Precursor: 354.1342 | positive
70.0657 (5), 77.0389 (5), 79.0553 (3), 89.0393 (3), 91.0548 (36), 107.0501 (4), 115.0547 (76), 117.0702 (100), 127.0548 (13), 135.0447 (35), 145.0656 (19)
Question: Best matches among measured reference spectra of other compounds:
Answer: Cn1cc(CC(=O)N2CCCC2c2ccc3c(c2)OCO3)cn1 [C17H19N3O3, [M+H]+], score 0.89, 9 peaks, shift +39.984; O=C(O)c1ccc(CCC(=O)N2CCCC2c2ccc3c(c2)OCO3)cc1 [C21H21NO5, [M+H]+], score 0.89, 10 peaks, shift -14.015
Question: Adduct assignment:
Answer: [M+H]+
Question: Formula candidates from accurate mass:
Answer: C20H19NO5 (+1.7 ppm), C13H17ClFN9 (-2.9 ppm), C18H24FNOS2 (-4.0 ppm), C9H18F2N9O2P (-5.6 ppm), C15H17F2N5O3 (-8.6 ppm); 75 CHNOPSFCl formulas within 10 ppm
Question: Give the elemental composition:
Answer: C20H19NO5
Question: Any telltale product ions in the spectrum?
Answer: 91.0548 = benzyl/tropylium, 77.0389 = phenyl, 70.0657 = pyrrolinium (proline/pyrrolidine immonium)
Question: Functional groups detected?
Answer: carboxylic acid; amide; benzene ring; pyrrolidine
Question: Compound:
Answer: 3-{2-[2-(1,3-dioxaindan-5-yl)pyrrolidin-1-yl]-2-oxoethyl}benzoic acid
Question: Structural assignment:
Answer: c1cc(C2CCCN2C(=O)Cc2cccc(C(=O)O)c2)cc2c1OCO2
Question: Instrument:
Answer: Bruker timsTOF Pro 2
Question: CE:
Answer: 60 eV
Question: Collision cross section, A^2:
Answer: 183.1
